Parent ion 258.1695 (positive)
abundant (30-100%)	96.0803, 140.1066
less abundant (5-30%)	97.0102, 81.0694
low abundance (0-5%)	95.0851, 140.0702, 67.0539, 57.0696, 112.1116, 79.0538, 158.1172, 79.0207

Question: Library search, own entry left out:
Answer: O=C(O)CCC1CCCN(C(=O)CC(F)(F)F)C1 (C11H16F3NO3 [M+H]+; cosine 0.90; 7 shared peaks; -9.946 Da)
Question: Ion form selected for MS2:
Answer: [M+H]+
Question: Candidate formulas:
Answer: C13H23NO4 (-1.9 ppm), C14H24FNS (+3.4 ppm)
Question: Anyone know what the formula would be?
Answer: C13H23NO4
Question: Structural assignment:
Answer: CC(C)(C)OC(=O)N1CCCC(CCC(=O)O)C1
Question: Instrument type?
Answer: Orbitrap ID-X
Question: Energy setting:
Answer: NCE 60%
